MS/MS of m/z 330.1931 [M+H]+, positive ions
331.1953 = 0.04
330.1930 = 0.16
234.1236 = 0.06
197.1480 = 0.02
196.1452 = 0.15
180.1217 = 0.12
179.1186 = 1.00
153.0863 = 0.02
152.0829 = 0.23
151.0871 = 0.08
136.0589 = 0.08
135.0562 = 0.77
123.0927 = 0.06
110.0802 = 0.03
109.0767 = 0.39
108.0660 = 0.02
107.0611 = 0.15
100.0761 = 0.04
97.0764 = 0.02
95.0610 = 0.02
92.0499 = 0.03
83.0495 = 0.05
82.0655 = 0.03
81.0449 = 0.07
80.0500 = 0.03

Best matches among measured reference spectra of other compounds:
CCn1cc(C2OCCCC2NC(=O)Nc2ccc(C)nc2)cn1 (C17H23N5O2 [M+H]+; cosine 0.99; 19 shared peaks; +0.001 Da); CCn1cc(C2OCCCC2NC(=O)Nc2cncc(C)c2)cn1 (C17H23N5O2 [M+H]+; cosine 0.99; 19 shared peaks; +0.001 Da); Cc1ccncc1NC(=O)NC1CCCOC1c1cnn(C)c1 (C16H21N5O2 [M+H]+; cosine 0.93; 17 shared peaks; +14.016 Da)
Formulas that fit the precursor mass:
C17H23N5O2 (+2.0 ppm), C17H31NOS2 (+3.4 ppm), C12H29FN3O4P (-6.5 ppm), C14H29F2NO3S (+6.7 ppm), C14H27N5O2S (-8.3 ppm); 26 CHNOPSFCl formulas within 10 ppm
Formula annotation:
C17H23N5O2
List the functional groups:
urea; pyridine; pyrazole
Identify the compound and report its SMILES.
CCn1cc(C2OCCCC2NC(=O)Nc2cnccc2C)cn1
MS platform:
Bruker timsTOF Pro 2
Energy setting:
stepped 20/40/60 eV
CCS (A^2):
178.6
